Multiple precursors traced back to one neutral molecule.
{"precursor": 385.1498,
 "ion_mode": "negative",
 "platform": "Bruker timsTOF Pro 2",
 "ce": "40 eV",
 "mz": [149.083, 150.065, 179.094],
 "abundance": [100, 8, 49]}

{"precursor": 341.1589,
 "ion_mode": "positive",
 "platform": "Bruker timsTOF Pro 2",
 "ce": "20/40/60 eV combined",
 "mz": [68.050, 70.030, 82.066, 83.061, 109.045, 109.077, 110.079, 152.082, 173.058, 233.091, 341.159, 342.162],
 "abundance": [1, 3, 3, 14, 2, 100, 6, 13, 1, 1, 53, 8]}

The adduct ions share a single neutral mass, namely 340.1516 from 385.1498 as [M+HCOO]-, 340.1516 from 341.1589 as [M+H]+.
Q: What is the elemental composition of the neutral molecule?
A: C16H19F3N4O
Q: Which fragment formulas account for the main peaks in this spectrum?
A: from the [M+H]+ precursor, 152.082 C7H10N3O+, 83.061 C4H7N2+
Q: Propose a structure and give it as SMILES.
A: CC(NC(=O)NCC(c1ccccc1)C(F)(F)F)c1cnn(C)c1
